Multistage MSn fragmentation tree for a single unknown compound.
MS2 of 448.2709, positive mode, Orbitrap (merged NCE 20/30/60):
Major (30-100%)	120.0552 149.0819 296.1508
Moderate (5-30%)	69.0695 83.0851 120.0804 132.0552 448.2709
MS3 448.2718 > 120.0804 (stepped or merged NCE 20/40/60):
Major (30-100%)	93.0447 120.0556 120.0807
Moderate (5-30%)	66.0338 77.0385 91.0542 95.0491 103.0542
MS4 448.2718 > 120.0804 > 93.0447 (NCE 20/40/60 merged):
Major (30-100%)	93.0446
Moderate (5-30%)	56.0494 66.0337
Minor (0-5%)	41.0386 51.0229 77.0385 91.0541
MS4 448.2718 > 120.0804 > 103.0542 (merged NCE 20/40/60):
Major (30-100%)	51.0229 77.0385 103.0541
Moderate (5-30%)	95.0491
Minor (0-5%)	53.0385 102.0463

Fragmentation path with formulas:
C26H34N5O2+ -(C18H24N4O2)-> C8H10N+ -(H3N)-> C8H7+
ADDUCT	[M+H]+
FORMULA	C26H33N5O2
SMILES	c1ccccc1CC(NC(=O)C1CCC(C(C)C)CC1)C(=O)NCc1nnc2ccccn12
